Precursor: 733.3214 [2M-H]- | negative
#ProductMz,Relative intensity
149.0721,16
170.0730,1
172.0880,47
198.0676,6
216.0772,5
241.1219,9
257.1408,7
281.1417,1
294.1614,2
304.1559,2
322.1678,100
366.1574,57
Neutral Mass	367.1644
Formula	C19H21N5O3
Smiles	c1ccc(NC(=O)Cc2c(C)nn(C)c2C)cc1-n1ncc(C(=O)O)c1C
Name	5-methyl-1-{3-[2-(1,3,5-trimethyl-1H-pyrazol-4-yl)acetamido]phenyl}-1H-pyrazole-4-carboxylic acid
Instrument	Bruker timsTOF Pro 2
Collision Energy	60 eV
Ccs	277.3
